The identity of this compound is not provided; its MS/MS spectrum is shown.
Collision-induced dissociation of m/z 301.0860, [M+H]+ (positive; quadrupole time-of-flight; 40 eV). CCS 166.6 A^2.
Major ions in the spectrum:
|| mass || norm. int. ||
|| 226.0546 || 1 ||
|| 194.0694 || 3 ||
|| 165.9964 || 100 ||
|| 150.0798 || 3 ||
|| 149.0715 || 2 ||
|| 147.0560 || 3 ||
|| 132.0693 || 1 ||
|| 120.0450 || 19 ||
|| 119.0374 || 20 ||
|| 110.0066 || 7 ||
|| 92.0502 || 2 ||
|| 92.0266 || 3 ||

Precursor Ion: C12H17N2O5S+
Fragments: 194.0694 C9H10N2O3+; 165.9964 C7H4NO2S+; 147.0560 C8H7N2O+; 120.0450 C7H6NO+; 119.0374 C7H5NO+; 110.0066 C5H4NS+
Formula: C12H16N2O5S
Rdbe: 6
Smiles: CCCS(=O)(=O)Nc1ccccc1C(=O)NCC(=O)O
